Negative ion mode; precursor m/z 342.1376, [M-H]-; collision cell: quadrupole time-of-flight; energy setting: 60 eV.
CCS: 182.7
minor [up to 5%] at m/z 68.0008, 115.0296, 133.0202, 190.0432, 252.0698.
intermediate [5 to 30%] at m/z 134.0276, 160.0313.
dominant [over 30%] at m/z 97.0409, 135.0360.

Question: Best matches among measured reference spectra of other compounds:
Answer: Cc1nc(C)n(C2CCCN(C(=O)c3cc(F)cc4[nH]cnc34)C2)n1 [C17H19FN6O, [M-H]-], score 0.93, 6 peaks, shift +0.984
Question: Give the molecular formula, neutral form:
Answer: C17H18FN5O2
Question: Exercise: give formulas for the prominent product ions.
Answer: 160.0313 C8H3FN3-; 135.0360 C7H4FN2-; 134.0276 C7H3FN2-; 97.0409 C4H5N2O-; 68.0008 C2N2O-
Question: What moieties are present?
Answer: amide; benzene ring; piperidine; imidazole; aryl fluoride
Question: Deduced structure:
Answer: CCc1nc(C2CCCCN2C(=O)c2cc(F)cc3[nH]cnc23)no1
